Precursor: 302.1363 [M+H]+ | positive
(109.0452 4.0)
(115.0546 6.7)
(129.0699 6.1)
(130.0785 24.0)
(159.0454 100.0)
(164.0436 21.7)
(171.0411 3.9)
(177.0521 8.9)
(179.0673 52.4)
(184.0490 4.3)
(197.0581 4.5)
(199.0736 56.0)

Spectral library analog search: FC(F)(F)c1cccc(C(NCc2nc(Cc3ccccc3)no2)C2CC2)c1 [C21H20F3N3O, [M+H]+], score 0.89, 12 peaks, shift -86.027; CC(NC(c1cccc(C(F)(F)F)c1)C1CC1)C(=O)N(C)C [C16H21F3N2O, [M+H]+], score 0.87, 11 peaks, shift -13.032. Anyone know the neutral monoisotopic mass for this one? 301.1290. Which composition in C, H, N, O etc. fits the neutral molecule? C15H18F3NO2. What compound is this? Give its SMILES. COC(C)C(=O)NC(c1cccc(C(F)(F)F)c1)C1CC1. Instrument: Bruker timsTOF Pro 2. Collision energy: 40 eV. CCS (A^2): 167.1.
